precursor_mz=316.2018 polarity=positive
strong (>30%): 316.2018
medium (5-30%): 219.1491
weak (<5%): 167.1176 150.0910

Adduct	[M+H]+
Formula	C18H25N3O2
Precursor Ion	C18H26N3O2+
Fragments	219.1491 C13H19N2O+
Smiles	COc1ccccc1N1CCN(C2CCN(C3CC3)C2=O)CC1
Instrument	Orbitrap ID-X
Collision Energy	NCE 20
